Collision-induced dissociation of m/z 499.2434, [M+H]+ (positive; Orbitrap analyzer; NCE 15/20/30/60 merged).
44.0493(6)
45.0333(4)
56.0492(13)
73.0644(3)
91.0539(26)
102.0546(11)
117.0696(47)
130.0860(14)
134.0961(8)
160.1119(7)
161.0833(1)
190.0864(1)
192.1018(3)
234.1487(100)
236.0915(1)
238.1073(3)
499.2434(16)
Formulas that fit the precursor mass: C27H34N2O7 (-1.0 ppm), C23H41F2O5PS (-3.8 ppm), C24H44Cl2O4S (+4.8 ppm); 121 CHNOPSFCl formulas within 5 ppm
Give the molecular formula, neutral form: C27H34N2O7
Diagnostic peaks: 91.0539 = benzyl/tropylium
Structural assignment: CCOC(=O)C(CCc1ccccc1)NC(C)C(=O)N1Cc2cc(OC)c(OC)cc2CC1C(=O)O
Identified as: Moexipril
